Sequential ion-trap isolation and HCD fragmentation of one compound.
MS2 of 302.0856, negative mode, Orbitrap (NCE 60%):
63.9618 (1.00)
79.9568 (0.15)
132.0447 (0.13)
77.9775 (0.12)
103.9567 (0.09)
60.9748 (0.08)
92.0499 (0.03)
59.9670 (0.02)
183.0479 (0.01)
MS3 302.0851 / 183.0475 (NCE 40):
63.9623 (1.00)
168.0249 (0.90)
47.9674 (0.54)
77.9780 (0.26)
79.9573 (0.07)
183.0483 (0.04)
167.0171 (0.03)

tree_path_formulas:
C16H16NO3S-, minus C7H5NO gives C9H11O2S-
adduct	[M-H]-
formula	C16H17NO3S
smiles	Cc1ccc(CS(=O)(=O)CC(=O)Nc2ccccc2)cc1
